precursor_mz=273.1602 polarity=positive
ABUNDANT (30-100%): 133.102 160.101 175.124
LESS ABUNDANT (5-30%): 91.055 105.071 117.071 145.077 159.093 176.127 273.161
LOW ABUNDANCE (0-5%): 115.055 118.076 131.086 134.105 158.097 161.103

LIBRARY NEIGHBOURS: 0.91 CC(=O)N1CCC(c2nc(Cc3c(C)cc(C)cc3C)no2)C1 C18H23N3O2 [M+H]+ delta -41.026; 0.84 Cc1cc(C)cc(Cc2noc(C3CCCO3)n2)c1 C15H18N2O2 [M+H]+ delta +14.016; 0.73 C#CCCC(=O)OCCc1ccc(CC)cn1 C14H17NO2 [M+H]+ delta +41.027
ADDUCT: [M+H]+
CANDIDATE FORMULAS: C8H22ClFN6O (+0.6 ppm), C16H20N2O2 (+1.6 ppm), C11H23F3N2S (-1.8 ppm), C13H24ClF3 (+3.9 ppm), C11H20F4N2O (+6.4 ppm); 13 CHNOPSFCl formulas within 10 ppm
FORMULA: C16H20N2O2
DIAGNOSTIC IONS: 91.055 = benzyl/tropylium
SMILES: c1(C)cc(C)cc(C)c1Cc1noc(C2CCCO2)n1
INSTRUMENT: Bruker timsTOF Pro 2
COLLISION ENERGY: 20/40/60 eV combined
CCS: 162.2
